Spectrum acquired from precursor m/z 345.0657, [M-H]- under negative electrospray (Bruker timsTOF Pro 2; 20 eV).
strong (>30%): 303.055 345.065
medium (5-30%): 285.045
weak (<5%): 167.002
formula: C17H15ClN2O4
precursor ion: C17H14ClN2O4-
fragments: 303.055 C15H12ClN2O3-, 285.045 C15H10ClN2O2-
smiles: COC(=O)c1cccc(C(=O)Nc2ccc(Cl)cc2NC(C)=O)c1
